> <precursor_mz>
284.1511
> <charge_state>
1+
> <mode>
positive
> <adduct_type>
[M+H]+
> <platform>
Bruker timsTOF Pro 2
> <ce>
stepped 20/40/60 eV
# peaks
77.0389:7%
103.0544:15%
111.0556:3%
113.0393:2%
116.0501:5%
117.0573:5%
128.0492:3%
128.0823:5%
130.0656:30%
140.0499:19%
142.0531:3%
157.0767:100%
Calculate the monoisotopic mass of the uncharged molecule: 283.1433
Fragment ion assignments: 157.0767 C10H9N2+, 140.0499 C10H6N+, 128.0823 C5H10N3O+, 77.0389 C6H5+
Which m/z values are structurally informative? 77.0389 = phenyl
What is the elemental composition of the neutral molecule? C15H17N5O
Which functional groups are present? aniline nitrogen; benzene ring; pyrazole
Top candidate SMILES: CCCc1nnc(NCc2c[nH]nc2-c2ccccc2)o1
